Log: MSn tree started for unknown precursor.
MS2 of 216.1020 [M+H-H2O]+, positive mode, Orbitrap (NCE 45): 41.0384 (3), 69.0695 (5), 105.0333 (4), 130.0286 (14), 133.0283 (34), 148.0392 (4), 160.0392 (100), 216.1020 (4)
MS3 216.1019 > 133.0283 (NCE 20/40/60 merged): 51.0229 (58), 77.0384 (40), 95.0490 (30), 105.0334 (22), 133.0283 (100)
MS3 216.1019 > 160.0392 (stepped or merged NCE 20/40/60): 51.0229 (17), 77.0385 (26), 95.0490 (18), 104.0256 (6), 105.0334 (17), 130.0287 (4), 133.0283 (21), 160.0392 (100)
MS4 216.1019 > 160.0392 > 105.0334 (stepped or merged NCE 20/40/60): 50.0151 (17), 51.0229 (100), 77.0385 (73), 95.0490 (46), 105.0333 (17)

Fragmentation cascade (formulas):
C13H14NO2+ -(C5H9N)-> C8H5O2+
C13H14NO2+ -(C4H8)-> C9H6NO2+ -(C2HNO)-> C7H5O+
Question: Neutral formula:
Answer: C13H15NO3
Question: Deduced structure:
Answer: O=C(O)c1ccccc1C(=O)N1CCCCC1
